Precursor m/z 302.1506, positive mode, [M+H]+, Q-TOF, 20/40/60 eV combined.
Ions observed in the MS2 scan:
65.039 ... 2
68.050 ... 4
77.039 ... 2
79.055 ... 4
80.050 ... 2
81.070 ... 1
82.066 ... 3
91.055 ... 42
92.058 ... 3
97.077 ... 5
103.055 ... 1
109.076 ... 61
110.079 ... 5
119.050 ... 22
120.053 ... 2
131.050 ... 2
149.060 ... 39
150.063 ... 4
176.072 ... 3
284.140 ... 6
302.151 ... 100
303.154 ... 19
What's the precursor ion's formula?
C16H20N3O3+
Propose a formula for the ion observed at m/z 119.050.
C8H7O+
Which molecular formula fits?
C16H19N3O3
Which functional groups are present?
amide, benzene ring, pyrazole
Common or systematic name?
N-[2-(1,3-dioxaindan-5-yl)ethyl]-2-(3,5-dimethyl-1H-pyrazol-1-yl)acetamide
Please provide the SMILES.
O1COc2ccc(CCNC(=O)Cn3nc(C)cc3C)cc21
